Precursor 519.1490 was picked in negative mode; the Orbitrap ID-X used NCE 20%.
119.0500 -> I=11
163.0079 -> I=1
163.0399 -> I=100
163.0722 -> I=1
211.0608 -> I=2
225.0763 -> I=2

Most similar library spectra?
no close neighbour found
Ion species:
[M-H]-
Calc. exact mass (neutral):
520.1581
Formula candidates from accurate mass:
C27H30F2O4S2 (+1.8 ppm), C25H28O12 (-3.5 ppm), C17H30ClFN4O11 (-4.0 ppm); 254 CHNOPSFCl formulas within 5 ppm
What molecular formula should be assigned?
C25H28O12
Assigned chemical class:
Hydrolyzable tannins
Give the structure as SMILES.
c1ccc(OC2OC(COC(=O)c3cc(OC)c(OC)c(OC)c3)C(O)C(O)C2O)c(C=CC(=O)O)c1
